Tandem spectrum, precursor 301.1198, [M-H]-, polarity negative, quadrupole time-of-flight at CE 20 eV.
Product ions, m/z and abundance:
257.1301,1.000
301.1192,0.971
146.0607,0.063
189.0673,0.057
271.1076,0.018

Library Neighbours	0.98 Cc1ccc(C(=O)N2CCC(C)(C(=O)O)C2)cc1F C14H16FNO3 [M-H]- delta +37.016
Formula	C16H18N2O4
Fragments	257.1301 C15H17N2O2-; 189.0673 C10H9N2O2-; 146.0607 C9H8NO-
Neutral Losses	CO2 (carbon dioxide) to 257.1301
Smiles	C1N(C(=O)c2ccc3c(c2)CCC(=O)N3)CCC1(C)C(=O)O
